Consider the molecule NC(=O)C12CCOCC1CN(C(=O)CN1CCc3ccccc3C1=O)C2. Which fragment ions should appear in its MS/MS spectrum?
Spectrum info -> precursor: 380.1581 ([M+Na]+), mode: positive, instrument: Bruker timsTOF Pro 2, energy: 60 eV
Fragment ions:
ABUNDANT, 30-100% at m/z 209.1085; 91.0550.
LESS ABUNDANT, 5-30% at m/z 147.0926; 220.1131; 132.0698; 131.0622; 130.0664; 114.0160.
Ion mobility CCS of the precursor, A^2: 180.6
